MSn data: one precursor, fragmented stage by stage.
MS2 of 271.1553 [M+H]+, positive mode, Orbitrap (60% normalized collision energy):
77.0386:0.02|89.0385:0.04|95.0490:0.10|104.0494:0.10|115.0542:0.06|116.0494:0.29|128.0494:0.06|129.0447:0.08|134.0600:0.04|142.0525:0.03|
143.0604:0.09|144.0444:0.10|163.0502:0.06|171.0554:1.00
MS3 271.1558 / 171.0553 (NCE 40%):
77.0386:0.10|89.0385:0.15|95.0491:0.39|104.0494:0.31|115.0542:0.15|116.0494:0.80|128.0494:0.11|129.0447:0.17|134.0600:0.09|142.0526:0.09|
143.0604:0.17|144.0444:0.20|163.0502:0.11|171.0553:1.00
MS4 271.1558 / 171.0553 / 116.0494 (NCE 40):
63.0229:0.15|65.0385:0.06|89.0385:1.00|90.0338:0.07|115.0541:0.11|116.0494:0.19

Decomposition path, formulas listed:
C15H19N4O+, minus C5H12N2 gives C10H7N2O+, minus C2HNO gives C8H6N+
formula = C15H18N4O
smiles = CC1CN(C(=O)c2cnn(-c3ccccc3)c2)CCN1
